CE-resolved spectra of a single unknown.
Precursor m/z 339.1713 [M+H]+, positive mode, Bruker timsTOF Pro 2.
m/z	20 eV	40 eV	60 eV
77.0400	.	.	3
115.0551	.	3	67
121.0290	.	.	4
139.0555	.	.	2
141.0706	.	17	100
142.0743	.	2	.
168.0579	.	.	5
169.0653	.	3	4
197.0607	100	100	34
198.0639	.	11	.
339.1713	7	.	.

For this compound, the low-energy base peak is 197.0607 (C13H9O2+) and the high-energy base peak is 141.0706 (C11H9+).
- Predicted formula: C20H22N2O3
- Name: 1-[4-(4-phenoxybenzoyl)-1,4-diazepan-1-yl]ethan-1-one
- Structure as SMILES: CC(=O)N1CCCN(C(=O)c2ccc(Oc3ccccc3)cc2)CC1
